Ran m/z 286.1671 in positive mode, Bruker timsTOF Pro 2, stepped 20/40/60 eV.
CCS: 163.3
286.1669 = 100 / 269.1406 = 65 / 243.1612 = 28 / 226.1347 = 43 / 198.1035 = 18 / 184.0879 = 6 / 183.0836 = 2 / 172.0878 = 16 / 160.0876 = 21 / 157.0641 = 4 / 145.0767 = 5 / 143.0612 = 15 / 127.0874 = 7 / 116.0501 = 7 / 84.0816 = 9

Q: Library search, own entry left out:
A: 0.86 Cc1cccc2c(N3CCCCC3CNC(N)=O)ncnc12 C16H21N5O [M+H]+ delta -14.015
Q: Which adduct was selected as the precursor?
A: [M+H]+
Q: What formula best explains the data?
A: C15H19N5O
Q: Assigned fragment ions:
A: 269.1406 C15H17N4O+; 243.1612 C14H19N4+; 226.1347 C14H16N3+; 198.1035 C12H12N3+; 172.0878 C10H10N3+; 160.0876 C9H10N3+; 143.0612 C9H7N2+; 84.0816 C5H10N+
Q: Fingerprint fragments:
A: 84.0816 = tetrahydropyridinium (piperidine type)
Q: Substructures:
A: urea, benzene ring, piperidine, pyrimidine
Q: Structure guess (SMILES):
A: Cc1cccc2c(NC3CCCN(C(N)=O)C3)ncnc12
